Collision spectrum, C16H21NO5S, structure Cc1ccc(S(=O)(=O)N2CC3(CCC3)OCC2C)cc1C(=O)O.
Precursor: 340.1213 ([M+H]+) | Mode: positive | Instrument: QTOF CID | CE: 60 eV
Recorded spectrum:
|m/z|Int. %|Annotation|
|:---|:---|:---|
|67.0548|9|C5H7+|
|77.0388|100|C6H5+|
|79.0547|52|C6H7+|
|80.0491|5|C5H6N+|
|82.0650|12|C5H8N+|
|84.0819|7|C5H10N+|
|89.0397|4|C7H5+|
|95.0735|3|C6H9N+|
|107.0493|7|C7H7O+|
|110.0968|43|C7H12N+|
|112.0762|58|C6H10NO+|
|135.0445|34|C8H7O2+|
CCS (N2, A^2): 174.3
